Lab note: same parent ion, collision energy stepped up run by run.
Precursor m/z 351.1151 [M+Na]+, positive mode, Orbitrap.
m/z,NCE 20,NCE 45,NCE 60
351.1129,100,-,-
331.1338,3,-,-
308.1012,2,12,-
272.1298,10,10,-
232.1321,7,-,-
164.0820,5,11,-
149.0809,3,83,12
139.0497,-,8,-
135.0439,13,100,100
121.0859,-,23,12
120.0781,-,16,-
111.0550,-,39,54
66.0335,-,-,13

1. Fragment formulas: 272.1298 C14H18FN2NaO+; 149.0809 C7H12NNaO+; 120.0781 C6H11NNa+; 66.0335 C4H4N+
2. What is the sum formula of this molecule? C15H21FN2O3S
3. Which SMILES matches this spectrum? CC1CCN(C(=O)CN(c2cccc(F)c2)S(C)(=O)=O)CC1
